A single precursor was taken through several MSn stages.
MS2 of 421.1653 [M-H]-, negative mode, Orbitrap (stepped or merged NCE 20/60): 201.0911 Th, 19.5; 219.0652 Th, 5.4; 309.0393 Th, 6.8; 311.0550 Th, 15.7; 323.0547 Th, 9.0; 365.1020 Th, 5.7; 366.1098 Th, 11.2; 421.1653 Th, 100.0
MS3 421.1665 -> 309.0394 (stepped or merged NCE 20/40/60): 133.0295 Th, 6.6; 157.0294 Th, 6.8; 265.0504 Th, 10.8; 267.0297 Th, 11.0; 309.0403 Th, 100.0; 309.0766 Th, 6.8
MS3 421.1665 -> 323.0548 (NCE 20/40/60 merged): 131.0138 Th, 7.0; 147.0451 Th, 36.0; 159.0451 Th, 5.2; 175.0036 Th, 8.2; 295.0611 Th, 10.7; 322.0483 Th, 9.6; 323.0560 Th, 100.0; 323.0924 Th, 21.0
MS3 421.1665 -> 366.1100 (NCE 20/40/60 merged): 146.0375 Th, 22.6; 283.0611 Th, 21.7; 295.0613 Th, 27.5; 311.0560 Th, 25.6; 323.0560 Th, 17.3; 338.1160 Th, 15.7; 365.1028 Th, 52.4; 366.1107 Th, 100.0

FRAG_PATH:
C25H25O6- -(C8H16)-> C17H9O6-
C25H25O6- -(C4H7)-> C21H18O6-
State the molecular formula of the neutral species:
C25H26O6
Class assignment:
Phenylpropanoids and polyketides / Flavonoids
2D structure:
CC(C)=CCc1cc(-c2cc(=O)c3c(O)cc(O)c(CC=C(C)C)c3o2)cc(O)c1O
Best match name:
Epimedokoreanin B
